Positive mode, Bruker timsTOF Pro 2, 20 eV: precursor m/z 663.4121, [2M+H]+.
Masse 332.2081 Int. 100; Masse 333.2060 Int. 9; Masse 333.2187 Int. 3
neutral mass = 331.2008
formula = C17H25N5O2
fragments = 332.2081 C17H26N5O2+
rdbe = 8
